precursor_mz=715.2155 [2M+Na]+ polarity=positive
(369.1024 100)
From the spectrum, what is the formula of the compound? C18H16F2N2O3. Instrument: Bruker timsTOF Pro 2. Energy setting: 40 eV. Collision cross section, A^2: 270.9.
